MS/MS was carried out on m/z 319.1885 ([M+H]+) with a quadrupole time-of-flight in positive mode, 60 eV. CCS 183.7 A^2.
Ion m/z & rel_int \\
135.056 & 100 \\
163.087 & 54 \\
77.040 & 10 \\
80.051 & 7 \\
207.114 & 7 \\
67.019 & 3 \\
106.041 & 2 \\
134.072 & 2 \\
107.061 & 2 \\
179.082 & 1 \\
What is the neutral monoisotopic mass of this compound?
318.1804
Any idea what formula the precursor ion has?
C15H23N6O2+
Ion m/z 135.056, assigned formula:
C7H7N2O+
Interpret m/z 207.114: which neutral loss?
C4H8N4
Neutral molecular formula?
C15H22N6O2
Please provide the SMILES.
CCn1nc(C(=O)NCc2nc(C)n[nH]2)c2c1C(C)OC(C)C2
